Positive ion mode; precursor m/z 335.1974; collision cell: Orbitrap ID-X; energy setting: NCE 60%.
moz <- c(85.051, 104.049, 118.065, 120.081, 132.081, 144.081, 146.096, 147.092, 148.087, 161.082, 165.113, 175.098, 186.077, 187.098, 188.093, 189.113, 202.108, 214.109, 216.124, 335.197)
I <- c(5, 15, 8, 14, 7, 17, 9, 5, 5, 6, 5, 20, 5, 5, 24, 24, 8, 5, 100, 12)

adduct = [M+H]+
candidate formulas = C15H27FN2O5 (-0.8 ppm), C19H22N6 (-1.4 ppm), C16H28F2N2OS (+3.2 ppm); 12 CHNOPSFCl formulas within 5 ppm
formula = C19H22N6
precursor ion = C19H23N6+
fragments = 216.124 C11H14N5+, 188.093 C9H10N5+, 175.098 C9H11N4+
smiles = C1CN(c2ccccc2)CCN1c1c2c(nc3ncnn13)CCCC2
